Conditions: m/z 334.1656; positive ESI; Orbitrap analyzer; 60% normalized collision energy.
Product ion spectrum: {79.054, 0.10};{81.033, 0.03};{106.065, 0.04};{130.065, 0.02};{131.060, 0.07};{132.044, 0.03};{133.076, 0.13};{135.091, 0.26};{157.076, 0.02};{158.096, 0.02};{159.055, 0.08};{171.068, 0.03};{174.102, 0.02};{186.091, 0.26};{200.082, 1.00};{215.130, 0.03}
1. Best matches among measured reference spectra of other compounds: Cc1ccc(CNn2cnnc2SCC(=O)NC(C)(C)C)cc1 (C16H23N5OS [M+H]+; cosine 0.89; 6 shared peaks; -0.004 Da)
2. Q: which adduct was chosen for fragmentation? [M+H]+
3. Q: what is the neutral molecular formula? C19H19N5O
4. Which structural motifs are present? amide; benzene ring; pyrazole; pyrimidine
5. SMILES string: Cc1cc(NC(=O)c2ncnc3c2CCCC3)n(-c2ccccc2)n1
